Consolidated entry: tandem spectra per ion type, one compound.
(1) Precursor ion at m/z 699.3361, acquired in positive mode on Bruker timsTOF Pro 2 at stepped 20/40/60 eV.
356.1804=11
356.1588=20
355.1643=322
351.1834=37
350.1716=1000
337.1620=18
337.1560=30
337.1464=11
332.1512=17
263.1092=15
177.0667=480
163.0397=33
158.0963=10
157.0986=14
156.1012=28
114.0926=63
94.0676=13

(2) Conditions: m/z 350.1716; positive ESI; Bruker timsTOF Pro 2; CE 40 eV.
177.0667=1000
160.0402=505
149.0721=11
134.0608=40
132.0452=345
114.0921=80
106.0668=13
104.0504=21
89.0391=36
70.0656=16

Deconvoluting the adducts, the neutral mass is 349.1644 from 699.3361 as [2M+H]+; 349.1643 from 350.1716 as [M+H]+.
Formula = C17H23N3O5
Fragments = from the [2M+H]+ precursor, 350.1716 C17H24N3O5+; 177.0667 C9H9N2O2+; 163.0397 C9H7O3+; 114.0926 C6H12NO+
Smiles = NC(=O)NCc1ccc(C(=O)N(CCC(=O)O)CC2CCCO2)cc1
